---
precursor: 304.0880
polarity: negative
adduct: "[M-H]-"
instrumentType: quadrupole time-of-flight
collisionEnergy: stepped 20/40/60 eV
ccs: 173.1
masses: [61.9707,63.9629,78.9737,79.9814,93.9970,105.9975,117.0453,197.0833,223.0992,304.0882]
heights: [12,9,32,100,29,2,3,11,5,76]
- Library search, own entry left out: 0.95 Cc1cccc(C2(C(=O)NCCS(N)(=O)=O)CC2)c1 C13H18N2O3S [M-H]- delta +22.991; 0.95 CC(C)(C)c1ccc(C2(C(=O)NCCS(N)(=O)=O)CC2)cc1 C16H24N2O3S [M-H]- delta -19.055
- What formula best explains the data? C13H15N5O2S
- Annotate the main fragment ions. 223.0992 C13H11N4-; 197.0833 C11H9N4-; 93.9970 CH4NO2S-; 79.9814 H2NO2S-; 78.9737 HNO2S-; 63.9629 O2S-; 61.9707 NOS-
- Double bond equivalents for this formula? 9
- Any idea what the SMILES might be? Cc1cc2nc(NCCS(N)(=O)=O)c3ccccc3n2n1
